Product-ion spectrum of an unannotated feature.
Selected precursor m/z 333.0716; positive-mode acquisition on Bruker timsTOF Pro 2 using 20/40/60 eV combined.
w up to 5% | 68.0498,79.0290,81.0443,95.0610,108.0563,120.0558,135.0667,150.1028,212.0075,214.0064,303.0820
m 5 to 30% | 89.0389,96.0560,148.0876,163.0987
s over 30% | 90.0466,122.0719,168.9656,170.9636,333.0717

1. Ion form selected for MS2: [M+H]+
2. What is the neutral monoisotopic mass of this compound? 332.0637
3. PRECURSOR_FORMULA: C15H18BrN4+
4. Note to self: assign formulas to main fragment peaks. 168.9656 C7H6Br+, 163.0987 C8H11N4+, 122.0719 C6H8N3+, 90.0466 C7H6+, 89.0389 C7H5+
5. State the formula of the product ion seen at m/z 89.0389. C7H5+
6. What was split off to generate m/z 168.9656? C8H12N4
7. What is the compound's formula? C15H17BrN4
8. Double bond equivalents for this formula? 9
9. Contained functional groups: tertiary amine, aniline nitrogen, benzene ring, piperazine, aryl bromide
10. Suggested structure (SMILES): Brc1ccccc1CN1CCN(c2cnccn2)CC1
